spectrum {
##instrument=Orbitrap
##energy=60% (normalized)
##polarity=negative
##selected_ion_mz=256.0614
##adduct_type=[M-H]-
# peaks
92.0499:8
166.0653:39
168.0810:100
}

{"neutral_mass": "257.0688", "candidate_formulas": "C14H11NO4 (-0.5 ppm), C8H12N5O3P (+3.5 ppm), C9H11F4NO3 (+4.6 ppm); 13 CHNOPSFCl formulas within 5 ppm", "formula": "C14H11NO4", "fragments": "92.0499 C6H6N-", "smiles": "O=C(O)c1ccc(Nc2ccc(C(=O)O)cc2)cc1", "name": "4,4'-Iminodibenzoic acid"}
